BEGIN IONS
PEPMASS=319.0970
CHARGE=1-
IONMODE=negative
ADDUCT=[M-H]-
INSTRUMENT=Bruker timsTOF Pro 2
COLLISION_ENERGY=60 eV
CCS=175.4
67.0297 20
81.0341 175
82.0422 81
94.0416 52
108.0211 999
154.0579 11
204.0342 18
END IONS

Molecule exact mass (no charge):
320.1040
Possible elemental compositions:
C15H17ClN4O2 (+0.9 ppm), C13H22ClN2O3P (-4.3 ppm), C14H21ClO6 (+5.0 ppm), C8H14ClFN10O (+5.7 ppm), C11H23F2O4PS (+6.3 ppm); 72 CHNOPSFCl formulas within 10 ppm
Assigned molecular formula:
C15H17ClN4O2
Looking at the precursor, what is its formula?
C15H16ClN4O2-
What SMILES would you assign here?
O=C(Nc1ccnn1Cc1ccc(Cl)cc1)C1CNCCO1
